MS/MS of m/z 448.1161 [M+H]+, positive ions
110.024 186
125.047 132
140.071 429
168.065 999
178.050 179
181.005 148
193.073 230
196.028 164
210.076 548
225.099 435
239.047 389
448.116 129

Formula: C22H22ClNO7
Fragments: 239.047 C12H12ClO3+, 225.099 C11H15NO4+, 210.076 C10H12NO4+, 168.065 C8H10NO3+, 140.071 C7H10NO2+
Rdbe: 12
Smiles: COc1cc(NC(=O)COc2cc3oc(=O)c(C)c(C)c3cc2Cl)cc(OC)c1OC
Instrument: Orbitrap ID-X, MSn scans merged into one pseudo-MS2
Collision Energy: NCE 20/30/40/60 merged
